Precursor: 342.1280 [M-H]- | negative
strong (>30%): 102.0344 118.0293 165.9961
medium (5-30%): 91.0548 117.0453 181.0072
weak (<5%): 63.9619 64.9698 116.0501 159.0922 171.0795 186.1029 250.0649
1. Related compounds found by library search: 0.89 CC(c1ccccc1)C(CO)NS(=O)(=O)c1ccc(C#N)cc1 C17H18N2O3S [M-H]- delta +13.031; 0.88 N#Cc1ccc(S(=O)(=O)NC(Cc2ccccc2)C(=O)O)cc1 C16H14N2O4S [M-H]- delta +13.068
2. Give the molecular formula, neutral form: C18H21N3O2S
3. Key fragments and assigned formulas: 181.0072 C7H5N2O2S-; 165.9961 C7H4NO2S-; 116.0501 C8H6N-; 102.0344 C7H4N-; 91.0548 C7H7-
4. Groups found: tertiary amine, nitrile, sulfonamide, benzene ring
5. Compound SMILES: c1(S(=O)(=O)NC(Cc2ccccc2)CN(C)C)ccc(C#N)cc1
6. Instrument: Orbitrap ID-X
7. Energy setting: NCE 45%
